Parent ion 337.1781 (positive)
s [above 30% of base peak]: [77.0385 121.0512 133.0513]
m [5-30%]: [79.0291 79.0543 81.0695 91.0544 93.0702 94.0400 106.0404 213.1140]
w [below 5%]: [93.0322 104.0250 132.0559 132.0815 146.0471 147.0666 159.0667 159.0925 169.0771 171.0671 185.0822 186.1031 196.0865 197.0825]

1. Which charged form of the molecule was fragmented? [M+H]+
2. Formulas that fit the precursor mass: C17H25ClN4O (-2.6 ppm), C18H20N6O (+2.9 ppm), C10H21F5N6O (+3.3 ppm), C15H24N6OS (-7.2 ppm); 39 CHNOPSFCl formulas within 10 ppm
3. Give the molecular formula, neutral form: C18H20N6O
4. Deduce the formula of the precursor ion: C18H21N6O+
5. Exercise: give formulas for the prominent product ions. 133.0513 C6H5N4+, 121.0512 C5H5N4+, 93.0702 C7H9+, 91.0544 C7H7+, 79.0291 C4H3N2+
6. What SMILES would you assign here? N#Cc1cncnc1N1CC2CCCC2(c2nc(CC3CC3)no2)C1
7. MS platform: Bruker timsTOF Pro 2
8. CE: 60 eV
9. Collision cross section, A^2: 187.7
